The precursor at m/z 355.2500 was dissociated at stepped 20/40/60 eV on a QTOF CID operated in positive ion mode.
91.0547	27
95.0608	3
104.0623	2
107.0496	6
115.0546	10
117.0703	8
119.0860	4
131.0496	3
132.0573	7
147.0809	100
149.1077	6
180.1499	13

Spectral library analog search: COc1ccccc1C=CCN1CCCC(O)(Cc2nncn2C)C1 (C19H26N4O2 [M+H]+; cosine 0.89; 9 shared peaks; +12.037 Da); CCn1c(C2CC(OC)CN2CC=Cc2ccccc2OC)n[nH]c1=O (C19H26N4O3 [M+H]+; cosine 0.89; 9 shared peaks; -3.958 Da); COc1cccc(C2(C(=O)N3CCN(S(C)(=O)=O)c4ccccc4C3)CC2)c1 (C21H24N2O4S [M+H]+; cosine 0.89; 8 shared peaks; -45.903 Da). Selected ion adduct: [M+H]+. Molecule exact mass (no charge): 354.2420. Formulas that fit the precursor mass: C21H30N4O (+2.2 ppm), C17H35FO6 (+2.7 ppm), C21H38S2 (+3.5 ppm), C13H34N6O3S (+4.0 ppm), C16H30F4N4 (+5.8 ppm); 22 CHNOPSFCl formulas within 10 ppm. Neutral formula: C21H30N4O. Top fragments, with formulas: 180.1499 C10H18N3+, 147.0809 C10H11O+, 117.0703 C9H9+, 115.0546 C9H7+, 91.0547 C7H7+. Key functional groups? methoxy; secondary amine; tertiary amine; benzene ring; piperidine; pyrazole. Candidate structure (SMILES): COc1ccccc1C=CCNCC1CCCN(C)C1c1ccnn1C.
